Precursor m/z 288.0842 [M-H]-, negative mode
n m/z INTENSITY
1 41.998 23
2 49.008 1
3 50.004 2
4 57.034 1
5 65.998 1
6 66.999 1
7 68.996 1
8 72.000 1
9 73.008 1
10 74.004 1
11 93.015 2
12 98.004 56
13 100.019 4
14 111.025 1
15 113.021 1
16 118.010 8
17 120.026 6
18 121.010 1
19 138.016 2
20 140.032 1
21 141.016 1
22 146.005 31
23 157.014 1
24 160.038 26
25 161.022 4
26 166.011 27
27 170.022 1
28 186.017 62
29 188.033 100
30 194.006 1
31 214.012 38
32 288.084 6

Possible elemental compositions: C8H17F2N3O4S (+2.4 ppm), C13H14F3NO3 (-3.8 ppm), C9H20ClNO7 (-4.7 ppm); 23 CHNOPSFCl formulas within 5 ppm. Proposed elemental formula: C13H14F3NO3. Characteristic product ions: 41.998 = cyanate. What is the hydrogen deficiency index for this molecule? 6. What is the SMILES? CC(C)(C)OC(=O)Nc1cc(C=O)cc(C(F)(F)F)c1. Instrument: Orbitrap ID-X, MSn scans merged into one pseudo-MS2. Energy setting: stepped or merged NCE 20/30/40/60.
